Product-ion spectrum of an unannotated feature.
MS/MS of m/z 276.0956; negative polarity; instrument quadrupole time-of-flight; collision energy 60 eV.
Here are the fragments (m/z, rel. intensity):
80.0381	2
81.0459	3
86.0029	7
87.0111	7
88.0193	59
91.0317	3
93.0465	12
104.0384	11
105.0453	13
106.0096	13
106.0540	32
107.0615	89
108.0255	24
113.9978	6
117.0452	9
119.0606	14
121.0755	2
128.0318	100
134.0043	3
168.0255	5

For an [M-H]- ion, the uncharged species has mass 276.0956 + 1.0073 = 277.1029 Da.
Taking C14H13F2N3O from the 23 candidates at 10 ppm (+0.8 ppm error, RDBE 9).
Interpretation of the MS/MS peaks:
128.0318 C6H4F2N-, loss of C8H8N2O
108.0255 C6H3FN-, loss of C8H9FN2O
107.0615 C6H7N2-, loss of C8H5F2NO
106.0540 C6H6N2-, loss of C8H6F2NO
88.0193 C6H2N-, loss of C8H10F2N2O
Candidate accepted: O=C(Cn1ccnc1C1CC1)Nc1ccc(F)c(F)c1, C14H13F2N3O.
